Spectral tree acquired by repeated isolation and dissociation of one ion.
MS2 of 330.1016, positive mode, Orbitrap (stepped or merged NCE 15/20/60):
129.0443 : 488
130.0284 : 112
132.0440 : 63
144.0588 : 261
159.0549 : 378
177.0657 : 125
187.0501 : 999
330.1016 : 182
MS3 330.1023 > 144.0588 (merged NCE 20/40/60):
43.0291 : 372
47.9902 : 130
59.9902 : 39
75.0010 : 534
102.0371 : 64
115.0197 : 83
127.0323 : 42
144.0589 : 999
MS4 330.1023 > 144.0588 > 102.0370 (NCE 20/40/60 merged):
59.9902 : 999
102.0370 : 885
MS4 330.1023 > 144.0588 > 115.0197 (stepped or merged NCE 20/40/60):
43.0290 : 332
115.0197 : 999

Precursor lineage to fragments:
C15H16N5O2S+ -(C10H6N2O2)-> C5H10N3S+ -(CH2N2)-> C4H8NS+
C15H16N5O2S+ -(C10H6N2O2)-> C5H10N3S+ -(C2H5)-> C3H5N3S+
Ionization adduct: [M+H]+. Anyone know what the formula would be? C15H15N5O2S. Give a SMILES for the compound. CCCc1nnc(NC(=O)Cn2cnc3ccccc3c2=O)s1.
